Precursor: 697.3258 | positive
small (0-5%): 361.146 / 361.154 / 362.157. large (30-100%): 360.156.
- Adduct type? [2M+Na]+
- Neutral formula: C21H23NO3
- Which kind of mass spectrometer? Bruker timsTOF Pro 2
- CE: 40 eV
